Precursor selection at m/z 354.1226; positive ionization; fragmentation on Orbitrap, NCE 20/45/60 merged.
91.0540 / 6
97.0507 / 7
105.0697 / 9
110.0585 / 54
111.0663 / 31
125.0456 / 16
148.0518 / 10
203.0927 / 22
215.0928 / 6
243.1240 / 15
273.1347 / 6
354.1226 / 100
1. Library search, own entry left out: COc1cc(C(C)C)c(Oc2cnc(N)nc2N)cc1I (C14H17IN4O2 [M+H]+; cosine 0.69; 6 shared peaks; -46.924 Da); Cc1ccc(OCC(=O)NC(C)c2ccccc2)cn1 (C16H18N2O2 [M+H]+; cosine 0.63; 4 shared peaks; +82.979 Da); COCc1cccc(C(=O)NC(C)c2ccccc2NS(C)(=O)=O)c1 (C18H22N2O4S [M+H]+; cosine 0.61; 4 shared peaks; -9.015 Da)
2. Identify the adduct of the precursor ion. [M+H]+
3. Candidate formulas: C13H21ClFN3O5 (-0.2 ppm), C10H23F3N3O3PS (+1.0 ppm), C14H19N5O4S (-1.3 ppm), C15H20F4NO2P (-4.1 ppm), C11H20FN5O5S (-4.5 ppm); 41 CHNOPSFCl formulas within 5 ppm
4. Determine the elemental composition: C14H19N5O4S
5. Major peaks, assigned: 203.0927 C10H11N4O+, 111.0663 C4H7N4+, 110.0585 C4H6N4+
6. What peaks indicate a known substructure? 91.0540 = benzyl/tropylium
7. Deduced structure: COc1cc(C(C)C)c(Oc2cnc(N)nc2N)cc1S(N)(=O)=O
8. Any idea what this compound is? Gefapixant
